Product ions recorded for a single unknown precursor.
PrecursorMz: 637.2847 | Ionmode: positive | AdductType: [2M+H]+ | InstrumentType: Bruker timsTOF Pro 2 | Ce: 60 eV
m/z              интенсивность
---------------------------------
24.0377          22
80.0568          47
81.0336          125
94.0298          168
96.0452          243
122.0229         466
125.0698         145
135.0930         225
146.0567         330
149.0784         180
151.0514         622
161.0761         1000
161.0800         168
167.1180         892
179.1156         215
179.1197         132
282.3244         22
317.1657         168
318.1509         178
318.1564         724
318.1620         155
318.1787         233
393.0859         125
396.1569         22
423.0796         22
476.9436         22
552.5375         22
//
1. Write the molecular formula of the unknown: C17H19FN2O3
2. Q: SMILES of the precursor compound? c1occc1CNC(=O)NCC1CCOC1c1ccc(F)cc1
